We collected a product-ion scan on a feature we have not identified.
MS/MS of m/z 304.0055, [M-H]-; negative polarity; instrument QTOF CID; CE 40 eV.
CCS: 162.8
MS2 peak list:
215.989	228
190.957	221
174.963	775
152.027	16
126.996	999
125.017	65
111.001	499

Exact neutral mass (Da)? 305.0125
Note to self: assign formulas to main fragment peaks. 215.989 C8H7ClNO2S-; 174.963 C6H4ClO2S-; 111.001 C6H4Cl-
Q: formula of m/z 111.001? C6H4Cl-
Write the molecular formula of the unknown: C11H12ClNO5S
Substructure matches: carboxylic acid; sulfonamide; benzene ring; morpholine; aryl chloride
What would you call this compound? 4-(3-chlorobenzenesulfonyl)morpholine-3-carboxylic acid
SMILES: O=C(O)C1COCCN1S(=O)(=O)c1cccc(Cl)c1
